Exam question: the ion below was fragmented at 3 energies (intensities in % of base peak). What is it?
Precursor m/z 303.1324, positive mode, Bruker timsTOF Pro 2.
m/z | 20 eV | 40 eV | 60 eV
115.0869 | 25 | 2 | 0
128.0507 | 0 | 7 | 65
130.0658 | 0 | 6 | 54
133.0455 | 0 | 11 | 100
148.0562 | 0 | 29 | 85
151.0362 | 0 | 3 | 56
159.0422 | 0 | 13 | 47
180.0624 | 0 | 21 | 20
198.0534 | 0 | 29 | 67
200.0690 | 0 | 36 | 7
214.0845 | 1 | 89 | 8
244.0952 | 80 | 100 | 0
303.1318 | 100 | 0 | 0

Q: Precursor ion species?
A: [M+H]+
Q: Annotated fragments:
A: 244.0952 C12H13F3NO+; 214.0845 C11H11F3N+; 200.0690 C10H9F3N+; 198.0534 C10H7F3N+; 180.0624 C10H8F2N+; 159.0422 C8H6F3+; 115.0869 C5H11N2O+
Q: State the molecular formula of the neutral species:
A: C14H17F3N2O2
Q: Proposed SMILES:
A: CNC(=O)CN1CCOC(c2ccccc2C(F)(F)F)C1
